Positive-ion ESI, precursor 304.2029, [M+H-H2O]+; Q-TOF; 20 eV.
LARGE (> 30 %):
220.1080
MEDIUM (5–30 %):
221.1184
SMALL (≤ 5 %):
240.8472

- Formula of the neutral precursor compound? C17H27N3O3
- Which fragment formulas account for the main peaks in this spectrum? 220.1080 C11H14N3O2+
- Determine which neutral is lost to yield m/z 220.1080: C6H12
- Can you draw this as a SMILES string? C1(C(=O)N(CC(C)(C)O)C2CC2)CCOC1c1nccn1CC
